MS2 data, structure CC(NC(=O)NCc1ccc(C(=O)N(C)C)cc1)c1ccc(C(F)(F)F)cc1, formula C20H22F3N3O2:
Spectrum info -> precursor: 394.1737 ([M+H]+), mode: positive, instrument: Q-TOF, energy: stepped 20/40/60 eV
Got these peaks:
170.0784,100
374.1680,70 <C20H22F2N3O2+>
222.1239,49 <C11H16N3O2+>
134.0971,48
205.0980,43 <C11H13N2O2+>
162.0920,37
133.0454,30
394.1741,28 <C20H23F3N3O2+>
173.0581,27 <C9H8F3+>
160.0401,24 <C9H6NO2+>
153.0517,23
221.1090,16
105.0704,14 <C8H9+>
118.0417,11
155.0548,10
91.0544,7 <C7H7+>
